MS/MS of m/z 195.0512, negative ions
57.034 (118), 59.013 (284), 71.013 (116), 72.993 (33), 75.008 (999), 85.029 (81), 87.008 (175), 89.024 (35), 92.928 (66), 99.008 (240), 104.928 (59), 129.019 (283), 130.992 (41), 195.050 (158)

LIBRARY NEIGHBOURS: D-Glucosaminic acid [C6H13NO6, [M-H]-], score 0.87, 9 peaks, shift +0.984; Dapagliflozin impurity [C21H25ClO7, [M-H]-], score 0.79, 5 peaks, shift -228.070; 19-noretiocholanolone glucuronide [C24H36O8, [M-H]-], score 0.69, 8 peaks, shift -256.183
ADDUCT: [M-H]-
CANDIDATE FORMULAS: C6H12O7 (+0.9 ppm), C7H11ClF2N2 (+3.0 ppm), C7H16O2S2 (-3.5 ppm), C5H10F2N4S (-4.8 ppm)
FORMULA: C6H12O7
DIAGNOSTIC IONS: 59.013 = acetate or sugar cross-ring ion
RDBE: 1
NP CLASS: Carbohydrates > Saccharides
SMILES: O=C(O)C(O)C(O)C(O)C(O)CO
NAME: gluconic acid
REPORTED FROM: Escherichia coli, Arabidopsis thaliana and 6 more
INSTRUMENT: Orbitrap ID-X
COLLISION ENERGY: NCE 30%
